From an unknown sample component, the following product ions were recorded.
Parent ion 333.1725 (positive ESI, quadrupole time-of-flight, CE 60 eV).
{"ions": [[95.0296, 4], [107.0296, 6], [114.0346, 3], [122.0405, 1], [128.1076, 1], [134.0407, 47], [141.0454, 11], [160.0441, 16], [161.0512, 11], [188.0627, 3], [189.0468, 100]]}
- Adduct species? [M+H]+
- Which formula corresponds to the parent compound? C17H21FN4O2
- Compound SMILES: CC(CNC(=O)c1ccn(-c2ccc(F)cc2)n1)N1CCOCC1
